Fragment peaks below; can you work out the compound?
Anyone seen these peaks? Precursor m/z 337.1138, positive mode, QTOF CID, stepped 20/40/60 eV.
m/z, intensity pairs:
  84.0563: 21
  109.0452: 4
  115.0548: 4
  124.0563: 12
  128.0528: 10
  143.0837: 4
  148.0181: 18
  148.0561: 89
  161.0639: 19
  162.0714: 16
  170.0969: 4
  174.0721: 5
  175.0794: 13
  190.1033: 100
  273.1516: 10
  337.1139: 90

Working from [M+H]+: M = 337.1138 - 1.0073 = 336.1065 Da.
Formula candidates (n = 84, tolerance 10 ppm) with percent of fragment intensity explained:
C16H21N2O2PS +1.2 ppm, 94%
C10H12F4N8O -1.5 ppm, 94%
C13H11F3N8 +1.9 ppm, 94%
C20H14F2N2O -2.7 ppm, 94%
C15H17FN4O2S +2.7 ppm, 95%
Preferred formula C15H17FN4O2S -- +2.7 ppm, RDBE 9, strongest fragment support.
Explaining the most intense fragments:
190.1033 C12H13FN+, loss of C3H5N3O2S
174.0721 C11H9FN+, loss of C4H9N3O2S
162.0714 C10H9FN+, loss of C5H9N3O2S
148.0561 C9H7FN+, loss of C6H11N3O2S
124.0563 C7H7FN+, loss of C8H11N3O2S
115.0548 C9H7+, loss of C6H11FN4O2S
84.0563 C3H6N3+, loss of C12H12FNO2S
Product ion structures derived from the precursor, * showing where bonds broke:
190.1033 *N1CC2(CCCC2)c2cccc(F)c21
84.0563 *c1cn(C)nn1
Pretty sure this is Cn1cc(S(=O)(=O)N2CC3(CCCC3)c3cccc(F)c32)nn1 - formula checks out as C15H17FN4O2S.
